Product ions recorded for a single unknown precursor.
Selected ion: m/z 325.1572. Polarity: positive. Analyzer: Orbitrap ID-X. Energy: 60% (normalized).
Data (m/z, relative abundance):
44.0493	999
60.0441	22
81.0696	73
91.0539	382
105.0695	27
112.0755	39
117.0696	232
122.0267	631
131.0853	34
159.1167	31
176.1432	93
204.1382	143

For [M+H]+ the neutral molecule weighs 325.1572 - 1.0073 = 324.1499.
Elemental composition C16H24N2O3S (-2.6 ppm, RDBE 6), picked from 21 formulas within 5 ppm.
Which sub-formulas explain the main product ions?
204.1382 C13H18NO+, loss of C3H7NO2S
176.1432 C12H18N+, loss of C4H7NO3S
122.0267 C3H8NO2S+, loss of C13H17NO
117.0696 C9H9+, loss of C7H16N2O3S
91.0539 C7H7+, loss of C9H18N2O3S; benzyl/tropylium
81.0696 C6H9+, loss of C10H16N2O3S
44.0493 C2H6N+, loss of C14H19NO3S
Which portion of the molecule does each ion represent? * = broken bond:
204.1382 *C(=O)N1CCCCC(c2ccccc2)C1
176.1432 *N1CCCCC(c2ccccc2)C1
122.0267 *CN(C)S(C)(=O)=O
91.0539 *C(*)c1ccccc1
Note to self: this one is c1cccc(C2CCCCN(C(=O)CN(C)S(C)(=O)=O)C2)c1, C16H24N2O3S.
